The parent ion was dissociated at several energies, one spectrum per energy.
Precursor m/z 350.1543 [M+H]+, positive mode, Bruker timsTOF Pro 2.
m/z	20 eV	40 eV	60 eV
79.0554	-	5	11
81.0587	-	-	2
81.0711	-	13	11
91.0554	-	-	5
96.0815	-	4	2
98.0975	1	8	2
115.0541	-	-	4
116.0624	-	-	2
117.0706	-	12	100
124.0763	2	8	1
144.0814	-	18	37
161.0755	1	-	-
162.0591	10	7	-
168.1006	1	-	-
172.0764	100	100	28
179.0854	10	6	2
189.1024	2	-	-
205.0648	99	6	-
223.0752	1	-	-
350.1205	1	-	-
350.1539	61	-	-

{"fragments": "172.0764 C11H10NO+, 144.0814 C10H10N+, 81.0711 C6H9+, 79.0554 C6H7+", "formula": "C17H23N3O3S", "smiles": "O=C(c1cc2c(C)cc(C)cc2[nH]1)N1CCCC(CS(N)(=O)=O)C1"}
